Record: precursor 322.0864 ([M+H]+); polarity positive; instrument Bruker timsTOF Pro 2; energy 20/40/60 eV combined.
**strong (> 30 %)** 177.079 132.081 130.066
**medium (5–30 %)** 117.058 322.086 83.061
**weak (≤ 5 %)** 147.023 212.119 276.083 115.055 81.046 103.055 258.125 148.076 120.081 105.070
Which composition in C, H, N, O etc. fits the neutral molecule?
C14H15N3O4S
Please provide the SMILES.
Cn1nccc1S(=O)(=O)N1CCC(C(=O)O)c2ccccc21
